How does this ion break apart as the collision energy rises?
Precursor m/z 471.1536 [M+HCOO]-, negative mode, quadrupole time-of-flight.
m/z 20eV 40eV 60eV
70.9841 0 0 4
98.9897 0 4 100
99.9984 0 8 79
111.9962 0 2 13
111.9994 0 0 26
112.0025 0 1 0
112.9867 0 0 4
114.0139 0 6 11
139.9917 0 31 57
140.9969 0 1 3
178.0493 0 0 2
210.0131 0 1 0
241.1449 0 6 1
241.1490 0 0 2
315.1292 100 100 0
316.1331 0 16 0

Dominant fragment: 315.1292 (C16H19N4OS-) at low energy, 98.9897 (C4H3OS-) at high energy.
- Annotate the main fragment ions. 315.1292 C16H19N4OS-; 139.9917 C4H2N3OS-; 114.0139 C3H4N3S-; 111.9962 C3H2N3S-; 99.9984 C2H2N3S-; 98.9897 C4H3OS-
- Formula: C22H26N4OS2
- Output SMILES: CC(NC(=O)CSc1nncn1CCc1cccs1)c1ccc2c(c1)CCCC2
